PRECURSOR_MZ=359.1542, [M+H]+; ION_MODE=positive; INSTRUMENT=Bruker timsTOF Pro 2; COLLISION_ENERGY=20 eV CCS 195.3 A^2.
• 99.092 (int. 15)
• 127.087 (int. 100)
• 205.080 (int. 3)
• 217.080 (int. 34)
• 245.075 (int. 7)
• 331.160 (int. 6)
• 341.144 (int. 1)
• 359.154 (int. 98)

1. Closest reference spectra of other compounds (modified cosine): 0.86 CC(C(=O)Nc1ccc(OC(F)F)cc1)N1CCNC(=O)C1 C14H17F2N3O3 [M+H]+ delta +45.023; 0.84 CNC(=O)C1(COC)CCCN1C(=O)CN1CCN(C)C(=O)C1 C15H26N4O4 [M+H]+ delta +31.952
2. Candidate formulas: C11H22N10S2 (-0.3 ppm), C18H22N4O2S (+1.6 ppm), C15H21ClF2N6 (-4.2 ppm); 78 CHNOPSFCl formulas within 10 ppm
3. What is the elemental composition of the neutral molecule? C18H22N4O2S
4. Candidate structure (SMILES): C1CN(C)C(=O)CN1CC(=O)Nc1ncc(Cc2cccc(C)c2)s1
